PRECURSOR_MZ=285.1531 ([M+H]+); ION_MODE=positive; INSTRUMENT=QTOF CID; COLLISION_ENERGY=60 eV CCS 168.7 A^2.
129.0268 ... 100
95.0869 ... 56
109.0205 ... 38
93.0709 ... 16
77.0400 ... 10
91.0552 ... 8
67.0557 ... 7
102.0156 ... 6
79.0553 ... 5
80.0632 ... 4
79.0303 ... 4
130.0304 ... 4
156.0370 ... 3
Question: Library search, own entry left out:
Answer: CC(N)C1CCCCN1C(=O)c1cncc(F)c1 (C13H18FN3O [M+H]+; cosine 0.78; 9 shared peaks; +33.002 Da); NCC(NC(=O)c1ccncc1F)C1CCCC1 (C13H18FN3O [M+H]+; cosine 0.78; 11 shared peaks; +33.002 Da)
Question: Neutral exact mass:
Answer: 284.1449
Question: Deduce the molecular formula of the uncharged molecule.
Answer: C13H18F2N4O
Question: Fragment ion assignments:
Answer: 129.0268 C5H3F2N2+; 95.0869 C7H11+; 67.0557 C5H7+
Question: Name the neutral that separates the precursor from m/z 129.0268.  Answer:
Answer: C8H16N2O
Question: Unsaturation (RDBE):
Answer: 6
Question: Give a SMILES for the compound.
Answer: C1CCCCC1(N)CNC(=O)c1cc(C(F)F)ncn1
Question: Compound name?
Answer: N-[(1-aminocyclohexyl)methyl]-6-(difluoromethyl)pyrimidine-4-carboxamide
